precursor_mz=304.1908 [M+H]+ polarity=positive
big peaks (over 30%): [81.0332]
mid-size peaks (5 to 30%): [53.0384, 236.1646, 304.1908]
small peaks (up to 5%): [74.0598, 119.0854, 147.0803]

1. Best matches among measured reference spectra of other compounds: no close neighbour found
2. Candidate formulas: C18H25NO3 (+0.3 ppm), C16H27F2NS (+1.0 ppm), C11H25N7OS (-2.0 ppm), C15H26FNO4 (-3.5 ppm), C13H25F4NO2 (+4.6 ppm); 8 CHNOPSFCl formulas within 5 ppm
3. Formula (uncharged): C18H25NO3
4. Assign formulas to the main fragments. 236.1646 C14H22NO2+, 81.0332 C5H5O+, 53.0384 C4H5+
5. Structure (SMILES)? Cc1ccc(C(C)C)c(OCC(O)CNCc2ccco2)c1
6. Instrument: Orbitrap ID-X, MSn scans merged into one pseudo-MS2
7. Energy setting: NCE 20/30/40/60 merged
